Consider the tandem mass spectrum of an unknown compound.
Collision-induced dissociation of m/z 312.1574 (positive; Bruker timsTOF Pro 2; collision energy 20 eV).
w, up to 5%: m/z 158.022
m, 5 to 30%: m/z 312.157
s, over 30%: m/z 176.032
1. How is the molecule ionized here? [M+Na]+
2. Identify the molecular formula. C17H23NO3
3. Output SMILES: Cc1ccc(C(=O)OC2CC3CC(C2C)C3(C)C)c(=O)[nH]1
4. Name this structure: 2,6,6-trimethylbicyclo[3.1.1]heptan-3-yl 6-methyl-2-oxo-1,2-dihydropyridine-3-carboxylate
